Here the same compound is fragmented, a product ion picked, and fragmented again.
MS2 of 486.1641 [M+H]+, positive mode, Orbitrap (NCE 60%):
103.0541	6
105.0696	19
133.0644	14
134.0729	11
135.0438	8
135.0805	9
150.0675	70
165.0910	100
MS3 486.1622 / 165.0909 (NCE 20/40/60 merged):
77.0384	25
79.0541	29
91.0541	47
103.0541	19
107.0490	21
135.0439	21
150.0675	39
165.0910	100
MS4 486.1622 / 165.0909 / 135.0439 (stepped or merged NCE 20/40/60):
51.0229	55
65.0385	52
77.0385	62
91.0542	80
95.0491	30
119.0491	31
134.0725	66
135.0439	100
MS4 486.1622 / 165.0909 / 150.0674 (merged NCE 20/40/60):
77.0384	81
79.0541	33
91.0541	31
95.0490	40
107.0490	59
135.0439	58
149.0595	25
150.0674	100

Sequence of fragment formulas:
C25H23F3N3O4+, minus C15H10F3N3O2 gives C10H13O2+, minus C2H6 gives C8H7O2+
C25H23F3N3O4+, minus C15H10F3N3O2 gives C10H13O2+, minus CH3 gives C9H10O2+
Neutral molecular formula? C25H22F3N3O4. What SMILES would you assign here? c1(=O)c2ncccc2n(Cc2cccc(C(F)(F)F)c2)c(=O)n1CCc1ccc(OC)c(OC)c1.
